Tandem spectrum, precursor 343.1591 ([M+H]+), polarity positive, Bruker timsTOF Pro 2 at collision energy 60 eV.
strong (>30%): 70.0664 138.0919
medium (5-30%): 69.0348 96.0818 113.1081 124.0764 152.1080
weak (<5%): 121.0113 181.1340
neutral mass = 342.1514
precursor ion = C18H23N4OS+
fragments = 181.1340 C10H17N2O+, 152.1080 C9H14NO+, 138.0919 C8H12NO+, 124.0764 C7H10NO+, 113.1081 C6H13N2+, 96.0818 C6H10N+, 70.0664 C4H8N+, 69.0348 C4H5O+
formula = C18H22N4OS
rdbe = 10
groups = amide, tertiary amine, benzene ring, piperidine
smiles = O=C(NC1CCN(Cc2nnc(-c3ccccc3)s2)CC1)C1CC1
name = N-{1-[(5-phenyl-1,3,4-thiadiazol-2-yl)methyl]piperidin-4-yl}cyclopropanecarboxamide
